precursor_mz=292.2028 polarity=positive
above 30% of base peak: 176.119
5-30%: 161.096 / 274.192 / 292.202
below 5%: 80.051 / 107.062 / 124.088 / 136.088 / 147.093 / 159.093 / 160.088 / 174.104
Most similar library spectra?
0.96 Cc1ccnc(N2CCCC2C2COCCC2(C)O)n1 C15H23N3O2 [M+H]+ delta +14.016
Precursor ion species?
[M+H]+
Suggest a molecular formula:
C16H25N3O2
Peak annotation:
274.192 C16H24N3O+, 176.119 C10H14N3+, 107.062 C6H7N2+
What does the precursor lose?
H2O (water) to 274.192
Which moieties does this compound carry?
alcohol; pyrrolidine; pyrimidine
Annotation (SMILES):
Cc1cnc(N2CCCC2C2COCCC2(C)O)nc1C
Instrument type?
Bruker timsTOF Pro 2
Collision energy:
20/40/60 eV combined
CCS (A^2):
167.2
